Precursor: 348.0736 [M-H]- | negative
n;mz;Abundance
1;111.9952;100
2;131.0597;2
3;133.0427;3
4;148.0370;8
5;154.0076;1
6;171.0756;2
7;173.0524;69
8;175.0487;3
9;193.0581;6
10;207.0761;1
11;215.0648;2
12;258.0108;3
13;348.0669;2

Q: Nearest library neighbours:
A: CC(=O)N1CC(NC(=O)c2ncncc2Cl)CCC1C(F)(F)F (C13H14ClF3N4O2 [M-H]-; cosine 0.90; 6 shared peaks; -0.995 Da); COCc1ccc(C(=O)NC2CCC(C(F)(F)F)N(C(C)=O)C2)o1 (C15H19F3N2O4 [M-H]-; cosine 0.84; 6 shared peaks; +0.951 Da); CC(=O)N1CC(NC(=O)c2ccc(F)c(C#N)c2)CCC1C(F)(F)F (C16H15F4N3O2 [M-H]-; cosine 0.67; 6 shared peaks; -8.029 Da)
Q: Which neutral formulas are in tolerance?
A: C8H21FN5O3PS2 (+0.4 ppm), C17H11N5O4 (-0.7 ppm), C14H15ClF3N3O2 (+1.1 ppm), C19H18Cl2FN (+2.4 ppm); 95 CHNOPSFCl formulas within 10 ppm
Q: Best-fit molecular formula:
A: C14H15ClF3N3O2
Q: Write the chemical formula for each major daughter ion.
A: 148.0370 C6H5F3N-; 111.9952 C5H3ClN-
Q: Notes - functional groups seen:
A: amide, pyridine, piperidine, trifluoromethyl, aryl chloride
Q: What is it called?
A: N-[1-acetyl-6-(trifluoromethyl)piperidin-3-yl]-3-chloropyridine-4-carboxamide
Q: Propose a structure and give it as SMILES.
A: CC(=O)N1CC(NC(=O)c2ccncc2Cl)CCC1C(F)(F)F
Q: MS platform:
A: Bruker timsTOF Pro 2
Q: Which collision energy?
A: 40 eV
Q: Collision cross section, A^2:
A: 173.0
